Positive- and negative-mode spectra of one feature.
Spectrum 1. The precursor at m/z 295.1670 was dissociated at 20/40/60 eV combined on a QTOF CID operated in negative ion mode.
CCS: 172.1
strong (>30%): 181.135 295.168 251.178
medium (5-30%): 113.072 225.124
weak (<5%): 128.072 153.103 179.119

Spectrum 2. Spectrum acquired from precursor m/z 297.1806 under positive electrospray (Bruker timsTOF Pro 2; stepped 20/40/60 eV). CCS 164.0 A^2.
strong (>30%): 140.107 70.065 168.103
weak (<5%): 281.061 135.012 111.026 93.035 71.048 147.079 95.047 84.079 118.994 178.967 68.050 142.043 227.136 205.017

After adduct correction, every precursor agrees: 296.1743 from 295.1670 as [M-H]-, 296.1733 from 297.1806 as [M+H]+.
FORMULA	C15H24N2O4
FRAGMENTS	from the [M-H]- precursor, 251.178 C14H23N2O2-, 225.124 C11H17N2O3-, 181.135 C10H17N2O-, 128.072 C6H10NO2-, 113.072 C5H9N2O-
NAME	1-(1-butanoylpyrrolidine-2-carbonyl)piperidine-3-carboxylic acid
SMILES	C(CC)C(=O)N1CCCC1C(=O)N1CCCC(C(=O)O)C1
